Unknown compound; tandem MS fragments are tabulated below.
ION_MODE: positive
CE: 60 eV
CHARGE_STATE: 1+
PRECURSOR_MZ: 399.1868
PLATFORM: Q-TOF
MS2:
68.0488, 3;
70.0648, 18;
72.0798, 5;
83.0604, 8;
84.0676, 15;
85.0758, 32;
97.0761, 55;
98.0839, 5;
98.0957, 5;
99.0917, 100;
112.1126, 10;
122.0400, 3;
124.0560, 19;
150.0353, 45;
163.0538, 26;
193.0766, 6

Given [M+H]+, one obtains M = 399.1868 - 1.0073 = 398.1795 Da.
There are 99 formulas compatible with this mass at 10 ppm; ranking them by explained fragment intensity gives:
C26H23FN2O +0.2 ppm, 100%
C16H21F3N8O +1.2 ppm, 100%
C18H27FN4O3S +1.8 ppm, 100%
C23H24F2N2O2 -2.7 ppm, 100%
C18H25ClF2N6 -0.5 ppm, 98%
While C18H27FN4O3S and C26H23FN2O explain an equal share of the peaks, the assignment goes to C18H27FN4O3S (+1.8 ppm, RDBE 7).
Peak-by-peak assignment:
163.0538 C5H11N2O2S+, loss of C13H17FN2O
150.0353 C8H5FNO+, loss of C10H23N3O2S
124.0560 C7H7FN+, loss of C11H21N3O3S
99.0917 C5H11N2+, loss of C13H17FN2O3S
97.0761 C5H9N2+, loss of C13H19FN2O3S
85.0758 C4H9N2+, loss of C14H19FN2O3S
84.0676 C4H8N2+, loss of C14H20FN2O3S
83.0604 C4H7N2+, loss of C14H21FN2O3S
70.0648 C4H8N+, loss of C14H20FN3O3S
Parts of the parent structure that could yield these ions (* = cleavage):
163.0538 *CN1CCN(S(*)(=O)=O)CC1
150.0353 *CC(=O)Nc1cccc(F)c1
99.0917 *CN1CCN(*)CC1
97.0761 *CN1CCN(*)CC1
Assigned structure O=C(CN1CCN(S(=O)(=O)N2CCCCCC2)CC1)Nc1cccc(F)c1; molecular formula C18H27FN4O3S.
